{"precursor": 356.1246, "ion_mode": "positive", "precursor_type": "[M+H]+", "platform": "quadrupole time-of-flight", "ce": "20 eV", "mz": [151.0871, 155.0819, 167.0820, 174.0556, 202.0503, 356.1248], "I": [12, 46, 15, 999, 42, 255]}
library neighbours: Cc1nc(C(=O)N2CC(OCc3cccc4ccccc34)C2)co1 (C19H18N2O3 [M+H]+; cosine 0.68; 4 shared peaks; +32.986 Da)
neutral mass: 355.1168
formula: C18H17N3O5
smiles: Cc1ccc2c(c1)C(=O)N(CC(=O)N1CC3C(=O)N(C)C(=O)C3C1)C2=O
